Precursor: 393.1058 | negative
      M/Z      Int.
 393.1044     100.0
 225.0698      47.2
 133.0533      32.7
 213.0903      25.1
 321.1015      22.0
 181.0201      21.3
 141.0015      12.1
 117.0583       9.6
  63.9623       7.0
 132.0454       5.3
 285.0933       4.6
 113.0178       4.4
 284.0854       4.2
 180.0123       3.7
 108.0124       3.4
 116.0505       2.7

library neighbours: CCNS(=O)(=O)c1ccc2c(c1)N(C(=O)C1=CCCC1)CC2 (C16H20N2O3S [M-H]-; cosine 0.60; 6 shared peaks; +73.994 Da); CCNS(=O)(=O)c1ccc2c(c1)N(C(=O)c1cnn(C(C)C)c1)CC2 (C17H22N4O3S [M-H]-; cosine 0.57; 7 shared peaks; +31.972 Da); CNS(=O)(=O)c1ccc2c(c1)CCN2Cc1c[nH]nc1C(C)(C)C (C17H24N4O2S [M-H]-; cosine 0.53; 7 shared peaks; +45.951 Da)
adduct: [M-H]-
candidate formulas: C17H22N4O3S2 (-0.6 ppm), C22H19ClF4 (+4.9 ppm), C11H27ClN4O5S2 (+4.9 ppm); 95 CHNOPSFCl formulas within 5 ppm
formula: C17H22N4O3S2
smiles: Cc1cnc(NC(=O)c2cc(S(=O)(=O)N(C)C)ccc2N2CCCC2)s1
instrument: Orbitrap ID-X, MSn scans merged into one pseudo-MS2
collision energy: NCE 20/40/45/60 merged
